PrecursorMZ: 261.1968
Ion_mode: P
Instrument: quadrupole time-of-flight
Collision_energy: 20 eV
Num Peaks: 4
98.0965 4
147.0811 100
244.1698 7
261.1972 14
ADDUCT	[M+H]+
NEUTRAL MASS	260.1889
CANDIDATE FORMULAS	C13H25FN2O2 (-1.9 ppm), C16H24N2O (+2.5 ppm), C14H29O2P (-3.8 ppm), C15H29ClO (-4.5 ppm); 5 CHNOPSFCl formulas within 10 ppm
FORMULA	C16H24N2O
PRECURSOR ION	C16H25N2O+
NAME	2-methyl-1-(4-propylbenzoyl)piperidin-4-amine
SMILES	CCCc1ccc(C(=O)N2CCC(N)CC2C)cc1
